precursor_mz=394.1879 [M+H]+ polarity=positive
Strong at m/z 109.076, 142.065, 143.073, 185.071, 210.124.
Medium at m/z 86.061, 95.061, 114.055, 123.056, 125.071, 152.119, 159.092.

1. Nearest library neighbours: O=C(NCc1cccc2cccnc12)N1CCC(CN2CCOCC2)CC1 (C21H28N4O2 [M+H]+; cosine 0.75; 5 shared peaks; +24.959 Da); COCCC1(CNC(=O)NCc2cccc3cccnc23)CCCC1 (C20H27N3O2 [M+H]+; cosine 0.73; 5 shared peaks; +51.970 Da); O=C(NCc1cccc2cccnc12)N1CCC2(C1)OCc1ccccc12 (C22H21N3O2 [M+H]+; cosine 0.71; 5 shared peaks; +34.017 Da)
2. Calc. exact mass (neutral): 393.1801
3. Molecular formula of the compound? C21H23N5O3
4. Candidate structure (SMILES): CCN1C(=O)COC(C(=O)NCc2cnc3ccccc3c2)C1c1cnn(C)c1
5. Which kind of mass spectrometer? Bruker timsTOF Pro 2
6. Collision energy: 40 eV
7. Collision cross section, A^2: 191.3
